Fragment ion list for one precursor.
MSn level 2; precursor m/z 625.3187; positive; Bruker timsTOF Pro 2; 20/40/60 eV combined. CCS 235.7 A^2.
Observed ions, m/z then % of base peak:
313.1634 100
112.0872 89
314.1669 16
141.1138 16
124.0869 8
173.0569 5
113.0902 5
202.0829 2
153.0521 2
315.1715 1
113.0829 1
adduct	[2M+H]+
formula	C15H19F3N4
smiles	c1(CNC(C)c2ccccc2C(F)(F)F)nnc(CC)n1C
